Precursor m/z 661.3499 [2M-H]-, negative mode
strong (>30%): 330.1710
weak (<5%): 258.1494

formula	C19H25NO4
fragments	330.1710 C19H24NO4-
smiles	Cc1ccccc1C1CC1C(=O)N(CCC(=O)O)C1CCOCC1
instrument	Bruker timsTOF Pro 2
collision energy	20 eV
ccs	260.4
